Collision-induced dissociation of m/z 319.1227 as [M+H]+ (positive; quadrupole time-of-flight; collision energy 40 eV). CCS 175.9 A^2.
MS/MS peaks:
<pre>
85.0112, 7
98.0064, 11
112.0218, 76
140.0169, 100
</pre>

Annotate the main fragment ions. 140.0169 C6H6NOS+; 112.0218 C5H6NS+; 98.0064 C4H4NS+
Write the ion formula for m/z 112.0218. C5H6NS+
How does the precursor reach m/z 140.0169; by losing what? C9H13N3O
Proposed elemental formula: C15H18N4O2S
Structure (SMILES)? O=C(CCc1cscn1)N1CCCC1c1noc(C2CC2)n1
